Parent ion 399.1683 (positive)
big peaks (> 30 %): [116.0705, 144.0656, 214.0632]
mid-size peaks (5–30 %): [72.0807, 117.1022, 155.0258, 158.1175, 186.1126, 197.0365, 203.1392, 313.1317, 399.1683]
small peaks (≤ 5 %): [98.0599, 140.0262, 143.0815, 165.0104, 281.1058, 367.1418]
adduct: [M+H]+
neutral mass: 398.1608
candidate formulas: C19H27ClN2O5 (+0.4 ppm), C12H27ClN8O3S (-1.3 ppm), C15H20F2N8O3 (-4.1 ppm), C14H28Cl2F4N4 (-4.2 ppm), C16H18F4N8 (+4.9 ppm); 62 CHNOPSFCl formulas within 5 ppm
formula: C19H27ClN2O5
class: Hybrid peptides
groups: ester; amide; methoxy; carbamate; benzene ring; aryl chloride
smiles: CC(C)C(NC(=O)OC(C)C)C(=O)NC(CC(=O)OC)c1ccc(Cl)cc1
name: (S,S)-Valifenalate
instrument: Orbitrap ID-X
collision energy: NCE 15%
